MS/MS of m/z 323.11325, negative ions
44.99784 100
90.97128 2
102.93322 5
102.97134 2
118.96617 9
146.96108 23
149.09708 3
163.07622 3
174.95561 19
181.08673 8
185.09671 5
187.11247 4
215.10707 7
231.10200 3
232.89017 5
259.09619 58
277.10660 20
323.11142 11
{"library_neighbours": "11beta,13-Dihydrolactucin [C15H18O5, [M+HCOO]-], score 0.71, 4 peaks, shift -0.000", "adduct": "[M+HCOO]-", "formula": "C15H18O5", "neutral_losses": "CH2O2 (formic acid from the adduct) to 277.10660", "smiles": "CC1=C2C(O)C(=O)OC(c3ccoc3)C2(C)CCC1O", "name": "dictamdiol A", "reported_from": "Dictamnus dasycarpus", "instrument": "Orbitrap ID-X, MSn scans merged into one pseudo-MS2", "collision_energy": "merged NCE 15/20/40/60"}
